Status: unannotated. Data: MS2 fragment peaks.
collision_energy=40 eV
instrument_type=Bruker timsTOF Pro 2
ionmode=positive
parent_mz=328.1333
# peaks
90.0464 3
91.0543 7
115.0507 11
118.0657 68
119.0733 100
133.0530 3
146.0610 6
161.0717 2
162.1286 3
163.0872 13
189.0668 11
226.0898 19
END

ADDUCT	[M+H]+
FORMULA	C14H21N3O4S
SMILES	CNC(=O)NC(=O)CNc1cccc(CS(=O)(=O)C(C)C)c1
NAME	3-methyl-1-[2-({3-[(propane-2-sulfonyl)methyl]phenyl}amino)acetyl]urea
